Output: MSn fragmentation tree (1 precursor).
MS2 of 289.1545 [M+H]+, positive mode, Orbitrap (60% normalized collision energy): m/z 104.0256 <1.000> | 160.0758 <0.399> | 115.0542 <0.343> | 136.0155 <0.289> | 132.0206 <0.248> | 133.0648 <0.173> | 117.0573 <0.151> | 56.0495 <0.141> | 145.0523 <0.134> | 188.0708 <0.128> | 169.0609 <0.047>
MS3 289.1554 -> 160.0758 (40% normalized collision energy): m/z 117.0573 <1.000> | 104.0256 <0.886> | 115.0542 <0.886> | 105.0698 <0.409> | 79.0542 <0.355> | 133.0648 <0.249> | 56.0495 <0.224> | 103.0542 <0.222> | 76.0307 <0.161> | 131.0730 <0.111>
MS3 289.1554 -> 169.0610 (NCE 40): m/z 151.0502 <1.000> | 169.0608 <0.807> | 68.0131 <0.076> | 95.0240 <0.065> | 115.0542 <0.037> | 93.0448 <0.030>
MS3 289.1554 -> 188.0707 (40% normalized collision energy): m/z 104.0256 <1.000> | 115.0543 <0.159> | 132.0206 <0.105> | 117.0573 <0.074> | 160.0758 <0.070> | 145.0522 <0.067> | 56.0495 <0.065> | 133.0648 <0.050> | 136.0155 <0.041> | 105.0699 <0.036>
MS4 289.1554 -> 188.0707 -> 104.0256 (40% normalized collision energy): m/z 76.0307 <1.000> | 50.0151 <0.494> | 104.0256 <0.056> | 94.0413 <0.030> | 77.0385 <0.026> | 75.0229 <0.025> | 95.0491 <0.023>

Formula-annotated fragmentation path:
C16H21N2O3+ -(C6H11NO2)-> C10H10NO+
C16H21N2O3+ -(C5H11NO)-> C11H10NO2+ -(C4H6NO)-> C7H4O+
Which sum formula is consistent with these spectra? C16H20N2O3
Translate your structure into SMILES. COC1CCN(C(=O)c2ccc(C(=O)NC3CC3)cc2)C1
